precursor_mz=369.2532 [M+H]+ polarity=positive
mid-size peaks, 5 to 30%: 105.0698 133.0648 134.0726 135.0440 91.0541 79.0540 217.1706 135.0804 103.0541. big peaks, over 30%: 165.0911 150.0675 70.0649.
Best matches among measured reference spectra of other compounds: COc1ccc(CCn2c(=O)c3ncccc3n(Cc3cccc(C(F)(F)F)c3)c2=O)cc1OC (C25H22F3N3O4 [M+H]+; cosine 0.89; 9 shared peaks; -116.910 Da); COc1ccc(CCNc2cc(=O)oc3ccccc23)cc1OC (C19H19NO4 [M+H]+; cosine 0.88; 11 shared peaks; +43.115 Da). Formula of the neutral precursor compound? C23H32N2O2. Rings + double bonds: 9. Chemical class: Benzenoids > Benzene and substituted derivatives > Phenylpropylamines. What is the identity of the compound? Cutamesine. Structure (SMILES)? COc1ccc(CCN2CCN(CCCc3ccccc3)CC2)cc1OC. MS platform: Orbitrap ID-X. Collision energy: NCE 60%.
